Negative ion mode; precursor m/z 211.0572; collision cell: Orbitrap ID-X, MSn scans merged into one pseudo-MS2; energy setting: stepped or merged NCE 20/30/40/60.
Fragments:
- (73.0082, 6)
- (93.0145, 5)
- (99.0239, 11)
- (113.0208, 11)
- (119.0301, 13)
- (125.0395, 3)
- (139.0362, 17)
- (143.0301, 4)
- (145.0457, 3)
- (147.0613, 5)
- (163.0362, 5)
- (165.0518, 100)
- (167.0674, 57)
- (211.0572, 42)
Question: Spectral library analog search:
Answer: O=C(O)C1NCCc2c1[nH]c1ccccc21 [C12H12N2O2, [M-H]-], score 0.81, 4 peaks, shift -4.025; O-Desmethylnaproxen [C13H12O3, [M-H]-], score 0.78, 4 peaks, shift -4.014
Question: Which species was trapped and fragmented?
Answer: [M-H]-
Question: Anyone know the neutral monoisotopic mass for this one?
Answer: 212.0649
Question: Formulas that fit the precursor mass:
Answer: C11H10F2O2 (-1.9 ppm), C6H11ClF2N4 (+2.1 ppm), C14H9FO (+3.5 ppm), C6H16N2O2S2 (-4.0 ppm); 6 CHNOPSFCl formulas within 5 ppm
Question: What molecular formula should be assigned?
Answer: C11H10F2O2
Question: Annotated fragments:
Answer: 167.0674 C10H9F2-, 165.0518 C10H7F2-, 139.0362 C8H5F2-, 119.0301 C8H4F-, 99.0239 C8H3-
Question: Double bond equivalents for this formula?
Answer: 6
Question: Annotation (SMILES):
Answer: CC1(c2ccc(F)c(F)c2)CC1C(=O)O
